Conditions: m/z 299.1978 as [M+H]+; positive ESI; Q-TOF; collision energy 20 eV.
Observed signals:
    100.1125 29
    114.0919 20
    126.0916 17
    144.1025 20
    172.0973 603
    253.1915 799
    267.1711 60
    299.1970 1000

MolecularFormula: C15H26N2O4. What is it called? 1-[2-(azepan-1-yl)-2-oxoethyl]-2-(methoxymethyl)pyrrolidine-2-carboxylic acid. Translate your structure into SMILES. COCC1(C(=O)O)CCCN1CC(=O)N1CCCCCC1.
